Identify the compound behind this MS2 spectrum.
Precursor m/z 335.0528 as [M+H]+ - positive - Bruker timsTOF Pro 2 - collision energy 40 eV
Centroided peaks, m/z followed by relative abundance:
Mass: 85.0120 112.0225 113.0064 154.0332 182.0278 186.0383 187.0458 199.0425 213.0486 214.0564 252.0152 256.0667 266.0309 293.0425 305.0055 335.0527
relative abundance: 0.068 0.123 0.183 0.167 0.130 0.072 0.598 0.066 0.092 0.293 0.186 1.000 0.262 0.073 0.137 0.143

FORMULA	C15H14N2O3S2
SMILES	Cc1noc(C)c1-c1csc(-c2ccc(S(C)(=O)=O)cc2)n1
